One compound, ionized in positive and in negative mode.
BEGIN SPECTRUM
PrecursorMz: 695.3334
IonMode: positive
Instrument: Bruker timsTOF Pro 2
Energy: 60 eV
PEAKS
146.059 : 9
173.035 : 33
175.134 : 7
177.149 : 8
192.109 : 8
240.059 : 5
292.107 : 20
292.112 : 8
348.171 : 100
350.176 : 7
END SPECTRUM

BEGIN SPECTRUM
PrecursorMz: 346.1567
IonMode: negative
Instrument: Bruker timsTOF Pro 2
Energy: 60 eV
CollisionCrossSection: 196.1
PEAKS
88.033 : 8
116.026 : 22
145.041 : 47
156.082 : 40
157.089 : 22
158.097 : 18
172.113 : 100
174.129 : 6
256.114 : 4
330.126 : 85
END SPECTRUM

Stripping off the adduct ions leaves 347.1631 from 695.3334 as [2M+H]+, 347.1640 from 346.1567 as [M-H]-.
{"formula": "C21H21N3O2", "fragments": "from the [M-H]- precursor, 330.126 C20H16N3O2-; 172.113 C12H14N-; 157.089 C11H11N-; 156.082 C11H10N-; 145.041 C8H5N2O-", "smiles": "CC(C)(C)c1ccc2c(c1)CCN2C(=O)c1n[nH]c(=O)c2ccccc12"}
